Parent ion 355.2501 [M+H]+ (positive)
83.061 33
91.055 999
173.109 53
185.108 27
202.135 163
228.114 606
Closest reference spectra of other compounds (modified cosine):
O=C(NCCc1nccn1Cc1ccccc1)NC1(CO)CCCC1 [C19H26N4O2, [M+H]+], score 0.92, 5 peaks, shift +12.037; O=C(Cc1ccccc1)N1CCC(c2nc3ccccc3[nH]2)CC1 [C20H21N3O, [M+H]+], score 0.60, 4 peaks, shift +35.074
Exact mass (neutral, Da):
354.2420
Which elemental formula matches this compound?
C21H30N4O
Write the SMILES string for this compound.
CCC1CCC(NC(=O)NCCc2nccn2Cc2ccccc2)CC1
Instrument:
Bruker timsTOF Pro 2
Collision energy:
40 eV
Collision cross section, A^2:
198.9
